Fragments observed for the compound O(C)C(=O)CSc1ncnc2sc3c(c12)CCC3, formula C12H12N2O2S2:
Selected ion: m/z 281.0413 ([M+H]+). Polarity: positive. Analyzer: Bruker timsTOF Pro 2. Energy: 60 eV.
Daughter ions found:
[104.0503; 0.11 | 121.0110; 0.18 | 146.0063; 0.34 | 147.0121; 0.18 | 148.0215; 0.20 | 159.0023; 0.14 | 173.0175; 0.16 | 174.0248; 0.22 | 175.0324; 0.16 | 179.9939; 0.19 | 187.0328; 0.33 | 189.0486; 0.24 | 192.9897; 1.00 | 207.0052; 0.95]
